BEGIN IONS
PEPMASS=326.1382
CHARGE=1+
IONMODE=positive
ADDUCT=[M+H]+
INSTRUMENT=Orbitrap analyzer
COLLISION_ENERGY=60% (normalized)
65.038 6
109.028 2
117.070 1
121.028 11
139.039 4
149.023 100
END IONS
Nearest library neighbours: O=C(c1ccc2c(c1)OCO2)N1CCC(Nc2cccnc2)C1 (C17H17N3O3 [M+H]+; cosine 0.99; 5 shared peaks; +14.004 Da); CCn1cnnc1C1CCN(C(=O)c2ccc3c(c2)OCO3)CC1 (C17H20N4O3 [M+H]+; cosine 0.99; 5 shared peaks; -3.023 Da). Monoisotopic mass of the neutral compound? 325.1314. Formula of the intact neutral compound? C19H19NO4. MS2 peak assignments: 149.023 C8H5O3+, 121.028 C7H5O2+, 65.038 C5H5+. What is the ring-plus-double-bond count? 11. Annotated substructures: amide, benzene ring. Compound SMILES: CN(CC1Cc2ccccc2CO1)C(=O)c1ccc2c(c1)OCO2.
